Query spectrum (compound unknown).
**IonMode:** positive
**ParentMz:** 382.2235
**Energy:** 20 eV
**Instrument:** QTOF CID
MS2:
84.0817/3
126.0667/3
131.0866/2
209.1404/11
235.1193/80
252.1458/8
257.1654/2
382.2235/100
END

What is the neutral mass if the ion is [M+H]+? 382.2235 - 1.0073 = 381.2162 Da.
Filtering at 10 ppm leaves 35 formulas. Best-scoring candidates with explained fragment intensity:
C21H27N5O2 -0.7 ppm, 100%
C16H28ClN9 +1.6 ppm, 100%
C19H26F3N5 +5.8 ppm, 100%
Fragment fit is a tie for C21H27N5O2 and C16H28ClN9. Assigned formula C21H27N5O2 (-0.7 ppm, RDBE 11).
Explaining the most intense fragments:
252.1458 C11H18N5O2+, loss of C10H10
235.1193 C11H15N4O2+, loss of C10H13N
209.1404 C10H17N4O+, loss of C11H11NO
126.0667 C5H8N3O+, loss of C16H20N2O
We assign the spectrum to 4-[(4-methoxypyrimidin-2-yl)amino]-N-[(1-phenylcyclopropyl)methyl]piperidine-1-carboxamide, formula C21H27N5O2, SMILES COc1ccnc(NC2CCN(C(=O)NCC3(c4ccccc4)CC3)CC2)n1.
